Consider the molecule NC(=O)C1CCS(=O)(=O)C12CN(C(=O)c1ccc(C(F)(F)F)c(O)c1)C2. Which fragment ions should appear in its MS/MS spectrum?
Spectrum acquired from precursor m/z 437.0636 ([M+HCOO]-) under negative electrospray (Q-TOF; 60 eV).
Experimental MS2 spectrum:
> 30 %: m/z 141.0159 [C7H3F2O-]	160.0139	161.0225 [C7H4F3O-]	204.0276 [C8H5F3NO2-]
5–30 %: m/z 107.0383	122.0613 [C7H8NO-]	184.0216 [C8H4F2NO2-]	214.0111	216.0272
≤ 5 %: m/z 113.0203	120.0454 [C7H6NO-]	121.0099 [C7H2FO-]	142.0235 [C7H4F2O-]	196.0224	196.0780	215.0216	282.0749 [C14H11F3NO2-]
